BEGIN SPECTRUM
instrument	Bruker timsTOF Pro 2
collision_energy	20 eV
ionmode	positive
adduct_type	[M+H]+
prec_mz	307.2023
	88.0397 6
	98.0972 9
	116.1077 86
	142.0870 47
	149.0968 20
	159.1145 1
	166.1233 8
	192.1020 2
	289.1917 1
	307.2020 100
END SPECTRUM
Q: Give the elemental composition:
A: C17H26N2O3
Q: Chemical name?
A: N-[2-(4-hydroxy-3,5-dimethylphenyl)ethyl]-3-(hydroxymethyl)piperidine-1-carboxamide
Q: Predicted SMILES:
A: Cc1cc(CCNC(=O)N2CCCC(CO)C2)cc(C)c1O
